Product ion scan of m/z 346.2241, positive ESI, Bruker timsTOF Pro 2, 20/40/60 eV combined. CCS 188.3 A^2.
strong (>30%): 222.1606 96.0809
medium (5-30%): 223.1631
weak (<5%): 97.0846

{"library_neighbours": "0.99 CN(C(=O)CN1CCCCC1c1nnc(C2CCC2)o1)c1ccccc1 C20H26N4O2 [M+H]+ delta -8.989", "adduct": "[M+H]+", "neutral_mass": "345.2165", "formula": "C18H27N5O2", "groups": "tertiary amine, piperidine", "smiles": "C1CCCN(Cc2noc(C(C)(C)C)n2)C1c1nnc(C2CCC2)o1"}
